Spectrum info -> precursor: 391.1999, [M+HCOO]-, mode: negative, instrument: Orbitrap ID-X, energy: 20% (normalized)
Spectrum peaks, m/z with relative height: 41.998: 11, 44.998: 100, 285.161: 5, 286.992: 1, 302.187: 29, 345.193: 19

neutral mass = 346.2005
formula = C18H26N4O3
fragments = 345.193 C18H25N4O3-, 302.187 C17H24N3O2-, 285.161 C17H21N2O2-, 41.998 CNO-
groups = amide; tertiary amine; urea; benzene ring; morpholine; pyrrolidine
smiles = C1CCC2COC(CNC(=O)C(Cc3ccccc3)NC(N)=O)CN12
